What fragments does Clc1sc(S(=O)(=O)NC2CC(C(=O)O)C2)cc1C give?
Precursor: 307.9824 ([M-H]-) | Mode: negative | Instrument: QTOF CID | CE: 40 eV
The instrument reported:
130.9735	999	C5H4ClS-
173.9704	62	C5H4NO2S2-
209.9436	110
CCS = 180.8
